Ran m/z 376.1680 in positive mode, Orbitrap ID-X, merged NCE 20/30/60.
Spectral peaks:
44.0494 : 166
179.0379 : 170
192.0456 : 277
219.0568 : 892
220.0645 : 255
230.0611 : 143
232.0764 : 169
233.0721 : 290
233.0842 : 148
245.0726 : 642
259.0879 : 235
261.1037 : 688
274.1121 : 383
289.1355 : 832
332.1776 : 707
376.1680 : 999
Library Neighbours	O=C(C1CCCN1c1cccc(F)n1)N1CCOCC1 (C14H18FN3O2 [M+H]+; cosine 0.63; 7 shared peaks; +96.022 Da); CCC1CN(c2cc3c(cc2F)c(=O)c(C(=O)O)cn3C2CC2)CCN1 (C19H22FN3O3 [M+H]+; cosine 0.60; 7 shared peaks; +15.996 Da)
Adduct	[M+H]+
Candidate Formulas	C20H18FN7 (-0.1 ppm), C13H28Cl2FN5O2 (+0.8 ppm), C19H22FN3O4 (+3.4 ppm), C15H21N9OS (+4.7 ppm); 42 CHNOPSFCl formulas within 5 ppm
Formula	C19H22FN3O4
Neutral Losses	CO2 (carbon dioxide) to 332.1776
Class	Organoheterocyclic compounds > Quinolines and derivatives > Quinoline carboxylic acids
Name	Gatifloxacin
Smiles	COc1c(N2CCNC(C)C2)c(F)cc2c(=O)c(C(=O)O)cn(C3CC3)c12
